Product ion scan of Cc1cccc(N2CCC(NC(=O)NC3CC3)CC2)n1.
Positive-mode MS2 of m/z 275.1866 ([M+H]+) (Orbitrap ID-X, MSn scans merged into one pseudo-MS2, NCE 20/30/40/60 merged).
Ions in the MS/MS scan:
m/z 55.054/0.05 C4H7+, 58.065/0.02 C3H8N+, 65.039/0.23 C5H5+, 92.049/0.12 C6H6N+, 110.060/0.17 C6H8NO+, 121.076/0.48 C7H9N2+, 133.076/0.03 C8H9N2+, 147.092/0.21 C9H11N2+, 173.107/0.04 C11H13N2+, 175.123/0.30 C11H15N2+, 178.134/0.03 C10H16N3+, 190.134/0.07 C11H16N3+, 192.149/0.05 C11H18N3+, 204.113/0.03 C11H14N3O+, 218.129/1.00 C12H16N3O+, 275.187/0.16 C15H23N4O+
